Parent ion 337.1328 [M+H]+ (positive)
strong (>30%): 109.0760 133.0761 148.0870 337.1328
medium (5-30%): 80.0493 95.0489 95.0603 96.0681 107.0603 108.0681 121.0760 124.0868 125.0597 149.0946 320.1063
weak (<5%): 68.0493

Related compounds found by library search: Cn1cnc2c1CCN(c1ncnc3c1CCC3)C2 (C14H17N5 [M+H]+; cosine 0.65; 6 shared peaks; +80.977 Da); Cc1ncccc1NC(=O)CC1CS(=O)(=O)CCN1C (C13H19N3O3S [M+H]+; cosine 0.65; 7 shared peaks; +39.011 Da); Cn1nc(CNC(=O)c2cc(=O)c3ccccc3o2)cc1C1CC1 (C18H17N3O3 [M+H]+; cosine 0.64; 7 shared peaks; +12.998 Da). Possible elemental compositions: C15H20N4O3S (-0.3 ppm), C9H19F3N4O6 (-0.4 ppm), C15H26ClO4P (-0.6 ppm), C9H23Cl2FN6O2 (+3.5 ppm), C14H24O7S (+3.7 ppm); 31 CHNOPSFCl formulas within 5 ppm. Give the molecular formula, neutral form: C15H20N4O3S. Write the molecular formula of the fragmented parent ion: C15H21N4O3S+. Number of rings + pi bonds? 8. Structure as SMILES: COc1cccc(S(=O)(=O)N2CC(N)C(c3cn(C)cn3)C2)c1. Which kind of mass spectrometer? Orbitrap ID-X. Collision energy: stepped or merged NCE 20/30/45/60.
